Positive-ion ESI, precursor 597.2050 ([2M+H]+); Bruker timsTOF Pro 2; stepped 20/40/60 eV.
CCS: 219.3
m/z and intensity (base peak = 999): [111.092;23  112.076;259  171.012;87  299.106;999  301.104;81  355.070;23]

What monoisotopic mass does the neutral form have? 298.0987. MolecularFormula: C13H18N2O4S. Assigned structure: c1ccc(OC)c(S(=O)(=O)NC2CCN(C)C(=O)C2)c1.
